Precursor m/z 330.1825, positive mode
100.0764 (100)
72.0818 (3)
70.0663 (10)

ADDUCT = [M+H]+
FORMULA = C18H23N3O3
FRAGMENTS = 100.0764 C5H10NO+, 72.0818 C4H10N+, 70.0663 C4H8N+
GROUPS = tertiary amine, benzene ring, morpholine
SMILES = CC(C)(CN1CCOCC1)c1nc(-c2ccc3c(c2)CCO3)no1
INSTRUMENT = Bruker timsTOF Pro 2
COLLISION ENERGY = 60 eV
